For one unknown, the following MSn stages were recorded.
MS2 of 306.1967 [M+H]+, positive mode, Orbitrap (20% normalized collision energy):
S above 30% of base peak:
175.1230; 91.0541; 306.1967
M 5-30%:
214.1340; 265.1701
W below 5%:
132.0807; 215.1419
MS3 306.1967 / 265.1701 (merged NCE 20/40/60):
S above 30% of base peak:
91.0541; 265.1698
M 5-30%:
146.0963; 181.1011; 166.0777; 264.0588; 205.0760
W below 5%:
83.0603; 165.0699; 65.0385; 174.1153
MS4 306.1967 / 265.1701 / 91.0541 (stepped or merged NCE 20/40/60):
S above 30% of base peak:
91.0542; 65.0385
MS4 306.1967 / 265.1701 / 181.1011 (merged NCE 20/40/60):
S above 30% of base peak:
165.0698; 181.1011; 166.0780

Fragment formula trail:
C20H24N3+, minus C2H3N gives C18H21N2+, minus C11H14N2 gives C7H7+
What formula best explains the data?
C20H23N3
Proposed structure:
N#CCC1CN(Cc2ccccc2)CCN1Cc1ccccc1
Best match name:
(S)-2-(1,4-Dibenzylpiperazin-2-yl)acetonitrile
